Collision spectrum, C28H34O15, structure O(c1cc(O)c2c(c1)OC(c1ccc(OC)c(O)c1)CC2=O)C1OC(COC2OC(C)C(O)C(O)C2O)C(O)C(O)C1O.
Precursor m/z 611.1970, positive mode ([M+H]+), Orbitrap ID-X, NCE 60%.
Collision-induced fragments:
质荷比 相对强度 归属
57.033 0.10 C3H5O+
71.049 0.47 C4H7O+
85.028 0.44 C4H5O2+
145.028 0.05 C9H5O2+
149.059 0.05 C9H9O2+
153.018 1.00 C7H5O4+
163.039 0.10 C9H7O3+
171.029 0.16 C7H7O5+
177.055 0.62 C10H9O3+
179.034 0.09 C9H7O4+
195.029 0.09 C9H7O5+
303.087 0.08 C16H15O6+
